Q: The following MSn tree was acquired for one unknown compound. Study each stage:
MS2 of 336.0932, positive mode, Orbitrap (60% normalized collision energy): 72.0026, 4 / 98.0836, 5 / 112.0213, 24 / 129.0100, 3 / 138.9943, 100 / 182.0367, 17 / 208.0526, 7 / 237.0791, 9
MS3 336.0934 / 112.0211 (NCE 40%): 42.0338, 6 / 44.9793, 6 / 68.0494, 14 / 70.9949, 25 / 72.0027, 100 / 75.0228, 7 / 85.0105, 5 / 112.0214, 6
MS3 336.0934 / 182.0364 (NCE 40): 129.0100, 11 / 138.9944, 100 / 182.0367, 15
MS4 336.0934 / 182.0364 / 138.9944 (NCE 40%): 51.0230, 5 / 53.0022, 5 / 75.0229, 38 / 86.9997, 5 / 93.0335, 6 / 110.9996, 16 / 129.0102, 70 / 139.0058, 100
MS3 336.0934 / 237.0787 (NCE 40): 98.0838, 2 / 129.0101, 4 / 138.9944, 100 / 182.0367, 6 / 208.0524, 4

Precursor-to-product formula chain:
C16H19ClN3OS+, minus C11H13ClN2O gives C5H6NS+
C16H19ClN3OS+, minus C7H10N2S gives C9H9ClNO+, minus C2H5N gives C7H4ClO+
C16H19ClN3OS+, minus C4H5NS gives C12H14ClN2O+
{"adduct": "[M+H]+", "formula": "C16H18ClN3OS", "smiles": "c1(C)csc(CN2CCN(C(=O)c3cccc(Cl)c3)CC2)n1"}
